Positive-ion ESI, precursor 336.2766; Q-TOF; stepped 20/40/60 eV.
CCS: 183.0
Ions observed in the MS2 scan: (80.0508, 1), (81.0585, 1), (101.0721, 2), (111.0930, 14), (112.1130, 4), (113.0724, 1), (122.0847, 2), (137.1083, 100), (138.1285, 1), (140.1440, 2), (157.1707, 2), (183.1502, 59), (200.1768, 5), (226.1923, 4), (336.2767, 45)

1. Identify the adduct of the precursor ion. [M+H]+
2. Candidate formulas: C18H33N5O (+2.4 ppm), C16H38N3O2P (-2.5 ppm), C17H38ClN3O (-3.0 ppm); 6 CHNOPSFCl formulas within 10 ppm
3. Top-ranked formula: C18H33N5O
4. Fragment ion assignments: 183.1502 C10H19N2O+; 137.1083 C8H13N2+; 111.0930 C6H11N2+
5. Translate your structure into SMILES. Cc1nn(C)c(C)c1C(C)NC(=O)NCCCN1CCC(C)CC1
